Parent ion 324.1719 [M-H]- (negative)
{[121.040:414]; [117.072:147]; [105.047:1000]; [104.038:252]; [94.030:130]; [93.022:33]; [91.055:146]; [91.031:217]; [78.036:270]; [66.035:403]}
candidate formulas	C11H25ClFN7O (-0.4 ppm), C19H23N3O2 (+0.5 ppm), C12H23N9S (-1.6 ppm), C16H27ClF3N (+2.4 ppm), C14H26F3N3S (-2.4 ppm); 28 CHNOPSFCl formulas within 10 ppm
formula	C19H23N3O2
fragments	117.072 C9H9-, 105.047 C6H5N2-, 104.038 C6H4N2-, 94.030 C5H4NO-, 91.055 C7H7-, 91.031 C5H3N2-, 78.036 C5H4N-, 66.035 C4H4N-
smiles	O=C(NCC(=O)N1CCC(Cc2ccccc2)CC1)c1ccc[nH]1
instrument	Bruker timsTOF Pro 2
collision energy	60 eV
ccs	176.5
